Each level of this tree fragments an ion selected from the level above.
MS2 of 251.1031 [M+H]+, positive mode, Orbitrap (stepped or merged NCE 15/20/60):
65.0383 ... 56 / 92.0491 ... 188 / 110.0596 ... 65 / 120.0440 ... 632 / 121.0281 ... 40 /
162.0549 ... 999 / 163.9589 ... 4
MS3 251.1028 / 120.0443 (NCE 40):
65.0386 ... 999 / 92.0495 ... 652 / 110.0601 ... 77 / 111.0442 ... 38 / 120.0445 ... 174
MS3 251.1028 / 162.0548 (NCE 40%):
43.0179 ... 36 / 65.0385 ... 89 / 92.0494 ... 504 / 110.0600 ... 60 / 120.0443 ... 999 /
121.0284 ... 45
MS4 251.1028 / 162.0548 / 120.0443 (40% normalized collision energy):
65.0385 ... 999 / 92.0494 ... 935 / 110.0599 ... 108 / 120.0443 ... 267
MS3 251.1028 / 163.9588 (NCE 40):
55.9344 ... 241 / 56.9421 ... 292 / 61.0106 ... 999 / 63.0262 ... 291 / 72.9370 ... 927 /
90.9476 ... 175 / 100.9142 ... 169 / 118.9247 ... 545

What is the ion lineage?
C12H15N2O4+, minus C5H9NO3 gives C7H6NO+
C12H15N2O4+, minus C3H7NO2 gives C9H8NO2+, minus C2H2O gives C7H6NO+
Predicted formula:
C12H14N2O4
Annotated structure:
CC(=O)Nc1ccc(C(=O)N(C)CC(=O)O)cc1
